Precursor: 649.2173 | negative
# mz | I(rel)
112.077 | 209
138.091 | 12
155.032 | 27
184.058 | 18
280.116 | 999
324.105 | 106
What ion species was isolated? [2M-H]-
Neutral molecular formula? C16H17F2NO4
Canonical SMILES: O=C(O)C1(C(=O)NC2COc3c(F)cc(F)cc3C2)CCCC1
Instrument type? Bruker timsTOF Pro 2
Collision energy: 40 eV
CCS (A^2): 247.1
